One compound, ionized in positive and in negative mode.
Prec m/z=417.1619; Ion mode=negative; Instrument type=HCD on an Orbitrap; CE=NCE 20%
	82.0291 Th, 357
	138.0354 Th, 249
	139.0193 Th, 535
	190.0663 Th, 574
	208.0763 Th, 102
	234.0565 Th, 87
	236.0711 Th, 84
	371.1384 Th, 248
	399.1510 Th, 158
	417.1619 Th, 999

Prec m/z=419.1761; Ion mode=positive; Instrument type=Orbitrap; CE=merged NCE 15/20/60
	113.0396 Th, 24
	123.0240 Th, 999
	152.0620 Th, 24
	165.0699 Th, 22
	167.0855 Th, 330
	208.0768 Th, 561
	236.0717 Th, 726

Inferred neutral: 418.1692 from 417.1619 as [M-H]-; 418.1688 from 419.1761 as [M+H]+
1. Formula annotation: C25H23FN2O3
2. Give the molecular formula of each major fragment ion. from the [M+H]+ precursor, 236.0717 C12H11FNO3+; 208.0768 C11H11FNO2+; 167.0855 C13H11+; 123.0240 C7H4FO+
3. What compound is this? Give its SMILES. O=C(NCc1ccc(-c2ccccc2)cc1)C1CC(O)CN1C(=O)c1ccc(F)cc1
